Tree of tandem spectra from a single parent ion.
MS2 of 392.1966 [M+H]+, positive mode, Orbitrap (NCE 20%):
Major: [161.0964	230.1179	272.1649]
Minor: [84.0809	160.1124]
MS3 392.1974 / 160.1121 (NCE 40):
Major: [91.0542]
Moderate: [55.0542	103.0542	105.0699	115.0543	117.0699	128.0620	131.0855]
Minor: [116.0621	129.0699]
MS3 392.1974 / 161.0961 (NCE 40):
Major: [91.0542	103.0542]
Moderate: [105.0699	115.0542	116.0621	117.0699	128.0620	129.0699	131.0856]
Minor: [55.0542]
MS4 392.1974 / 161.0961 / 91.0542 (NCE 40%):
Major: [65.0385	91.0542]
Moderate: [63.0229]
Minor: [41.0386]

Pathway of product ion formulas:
C23H26N3O3+, minus C12H12N2O3 gives C11H14N+
C23H26N3O3+, minus C12H13N3O2 gives C11H13O+, minus C4H6O gives C7H7+
formula: C23H25N3O3
smiles: N#Cc1cccnc1OC1CCN(C(=O)C2(c3ccccc3)CCOCC2)CC1
